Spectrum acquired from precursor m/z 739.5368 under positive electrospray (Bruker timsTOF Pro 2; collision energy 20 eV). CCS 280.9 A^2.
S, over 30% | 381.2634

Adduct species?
[2M+Na]+
Candidate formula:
C21H34N4O
